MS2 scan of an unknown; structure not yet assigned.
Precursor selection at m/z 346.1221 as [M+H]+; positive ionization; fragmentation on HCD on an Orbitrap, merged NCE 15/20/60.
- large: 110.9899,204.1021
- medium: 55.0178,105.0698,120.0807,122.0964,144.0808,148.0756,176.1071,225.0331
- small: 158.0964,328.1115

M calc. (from [M+H]+): 346.1221 - 1.0073 = 345.1148 Da
Only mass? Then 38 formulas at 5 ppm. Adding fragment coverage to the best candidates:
C17H19N3O3S +0.3 ppm, 100%
C10H19N9OS2 -1.7 ppm, 95%
C12H20ClN7OS +2.8 ppm, 88%
C14H20FN3O4S -3.0 ppm, 99%
Going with C17H19N3O3S here - most fragments fit it, +0.3 ppm off, RDBE 10.
Annotated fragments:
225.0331 C9H9N2O3S+, loss of C8H11N
204.1021 C12H14NO2+, loss of C5H6N2OS
176.1071 C11H14NO+, loss of C6H6N2O2S
148.0756 C9H10NO+, loss of C8H10N2O2S
122.0964 C8H12N+, loss of C9H8N2O3S
120.0807 C8H10N+, loss of C9H10N2O3S
110.9899 C5H3OS+, loss of C12H17N3O2
105.0698 C8H9+, loss of C9H11N3O3S
55.0178 C3H3O+, loss of C14H17N3O2S
Fragment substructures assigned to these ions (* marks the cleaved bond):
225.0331 *C(=O)CCC(=O)NNC(=O)c1cccs1
204.1021 *C(=O)CCC(=O)Nc1ccc(C)c(C)c1
176.1071 *CCC(=O)Nc1ccc(C)c(C)c1
148.0756 *C(=O)Nc1ccc(C)c(C)c1
Everything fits Cc1ccc(NC(=O)CCC(=O)NNC(=O)c2cccs2)cc1C, a C17H19N3O3S molecule.
